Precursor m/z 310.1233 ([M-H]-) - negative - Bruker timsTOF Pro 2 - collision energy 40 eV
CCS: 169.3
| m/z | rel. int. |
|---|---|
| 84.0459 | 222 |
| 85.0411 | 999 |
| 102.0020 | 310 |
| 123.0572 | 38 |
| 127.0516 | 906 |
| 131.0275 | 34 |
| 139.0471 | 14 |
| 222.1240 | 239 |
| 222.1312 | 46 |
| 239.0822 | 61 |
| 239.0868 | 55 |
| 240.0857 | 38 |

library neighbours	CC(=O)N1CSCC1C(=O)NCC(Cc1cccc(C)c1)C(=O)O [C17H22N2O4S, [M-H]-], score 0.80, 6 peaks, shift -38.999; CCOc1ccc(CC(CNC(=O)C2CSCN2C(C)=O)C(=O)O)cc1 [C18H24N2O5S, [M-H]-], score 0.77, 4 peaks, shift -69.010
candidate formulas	C14H21N3O3S (+0.7 ppm), C15H14FN7 (+3.6 ppm), C10H21N3O8 (-7.4 ppm), C13H24Cl2FN3 (-8.2 ppm), C11H23Cl2N5O (+8.4 ppm); 34 CHNOPSFCl formulas within 10 ppm
formula	C14H21N3O3S
precursor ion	C14H20N3O3S-
fragments	222.1240 C11H16N3O2-; 127.0516 C5H7N2O2-; 102.0020 C3H4NOS-; 85.0411 C3H5N2O-; 84.0459 C4H6NO-
smiles	CC(=O)N1CSCC1C(=O)NC(C)(C)c1c(C)noc1C
